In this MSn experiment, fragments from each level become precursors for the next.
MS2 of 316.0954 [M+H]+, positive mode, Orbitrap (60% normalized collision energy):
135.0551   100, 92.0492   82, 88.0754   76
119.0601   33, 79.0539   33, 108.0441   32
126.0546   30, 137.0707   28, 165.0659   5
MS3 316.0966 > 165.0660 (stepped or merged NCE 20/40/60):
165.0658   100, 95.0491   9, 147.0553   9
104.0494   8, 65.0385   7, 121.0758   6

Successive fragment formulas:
C12H18N3O5S+ -(C4H9NO3S)-> C8H9N2O2+
Q: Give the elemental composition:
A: C12H17N3O5S
Q: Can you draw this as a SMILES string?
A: O=C(O)c1cccc(CCNS(=O)(=O)N2CCOCC2)n1
